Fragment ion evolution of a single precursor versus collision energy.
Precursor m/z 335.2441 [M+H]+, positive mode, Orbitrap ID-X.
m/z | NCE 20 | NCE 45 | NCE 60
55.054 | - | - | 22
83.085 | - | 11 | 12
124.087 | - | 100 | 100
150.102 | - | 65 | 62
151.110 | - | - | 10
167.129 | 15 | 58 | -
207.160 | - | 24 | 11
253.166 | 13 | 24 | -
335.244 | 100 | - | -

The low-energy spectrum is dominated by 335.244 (C18H31N4O2+), the high-energy spectrum by 124.087 (C6H10N3+).
- Formula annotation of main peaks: 253.166 C12H21N4O2+; 207.160 C11H19N4+; 167.129 C8H15N4+; 151.110 C8H13N3+; 150.102 C8H12N3+; 124.087 C6H10N3+; 83.085 C6H11+; 55.054 C4H7+
- Provide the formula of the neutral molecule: C18H30N4O2
- Assigned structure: CCC(OC1CCCCC1)C(=O)NC(C)c1nnc2n1CCCC2
